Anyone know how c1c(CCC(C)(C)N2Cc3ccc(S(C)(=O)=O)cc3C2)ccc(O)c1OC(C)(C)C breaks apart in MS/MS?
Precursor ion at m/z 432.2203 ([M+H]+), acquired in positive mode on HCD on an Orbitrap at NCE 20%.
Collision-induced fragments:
S (>30%): 123.0439 198.0583
M (5-30%): 179.1068 432.2202
